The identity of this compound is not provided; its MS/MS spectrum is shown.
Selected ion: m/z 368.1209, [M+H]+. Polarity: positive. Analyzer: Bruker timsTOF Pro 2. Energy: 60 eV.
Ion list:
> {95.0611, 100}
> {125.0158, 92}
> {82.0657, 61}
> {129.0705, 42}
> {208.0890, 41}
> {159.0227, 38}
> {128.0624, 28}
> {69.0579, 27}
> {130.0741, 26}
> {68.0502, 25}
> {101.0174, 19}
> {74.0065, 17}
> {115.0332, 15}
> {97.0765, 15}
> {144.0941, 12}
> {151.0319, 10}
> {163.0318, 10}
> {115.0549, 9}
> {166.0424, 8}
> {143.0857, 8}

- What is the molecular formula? C17H22ClN3O2S
- What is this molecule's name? 4-[(4-chlorophenyl)methyl]-1-[(1,2-dimethyl-1H-imidazol-4-yl)sulfonyl]piperidine
- Any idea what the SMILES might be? Cc1nc(S(=O)(=O)N2CCC(Cc3ccc(Cl)cc3)CC2)cn1C
